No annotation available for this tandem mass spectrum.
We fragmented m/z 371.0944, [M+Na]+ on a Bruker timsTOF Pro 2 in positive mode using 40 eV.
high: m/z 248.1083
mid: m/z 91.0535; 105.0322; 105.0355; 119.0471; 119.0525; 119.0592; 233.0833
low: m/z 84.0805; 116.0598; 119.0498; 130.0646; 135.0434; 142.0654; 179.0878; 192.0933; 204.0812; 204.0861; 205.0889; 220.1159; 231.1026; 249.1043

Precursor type [M+Na]+; M(neutral) = 371.0944 - 22.9892 = 348.1052 Da.
The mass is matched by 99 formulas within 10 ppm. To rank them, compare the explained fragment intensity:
C14H19F2N2O4P +0.4 ppm, 100%
C11H18ClFN8S +1.2 ppm, 100%
C9H17FN10S2 -3.3 ppm, 100%
C19H16N4OS +2.0 ppm, 98%
The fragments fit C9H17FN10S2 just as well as C19H16N4OS, but the true formula is C19H16N4OS (+2.0 ppm, RDBE 14).
Fragment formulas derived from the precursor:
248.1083 C17H14NO+, loss of C2H2N3NaS
231.1026 C15H14NNa+, loss of C4H2N3OS
142.0654 C10H8N+, loss of C9H8N3NaOS
119.0498 C8H7O+, loss of C11H9N4NaS
91.0535 C7H7+, loss of C12H9N4NaOS; benzyl/tropylium
Possible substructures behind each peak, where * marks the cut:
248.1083 *Cc1ccccc1C(=O)N(C)c1cccc(C#C)c1
119.0498 *Cc1ccccc1C(*)=O
91.0535 *Cc1ccccc1*
The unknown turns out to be N-(3-ethynylphenyl)-N-methyl-2-[(4H-1,2,4-triazol-3-ylsulfanyl)methyl]benzamide; its formula is C19H16N4OS and its SMILES is c1(N(C)C(=O)c2ccccc2CSc2nnc[nH]2)cccc(C#C)c1.
